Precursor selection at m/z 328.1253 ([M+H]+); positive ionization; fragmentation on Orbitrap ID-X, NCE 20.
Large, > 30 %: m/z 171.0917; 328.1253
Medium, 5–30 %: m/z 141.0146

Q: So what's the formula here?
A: C18H15F2N3O
Q: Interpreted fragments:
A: 171.0917 C11H11N2+, 141.0146 C7H3F2O+
Q: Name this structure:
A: 2,3-difluoro-N-[2-(1-phenyl-1H-pyrazol-4-yl)ethyl]benzamide
Q: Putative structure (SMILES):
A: O=C(NCCc1cnn(-c2ccccc2)c1)c1cccc(F)c1F
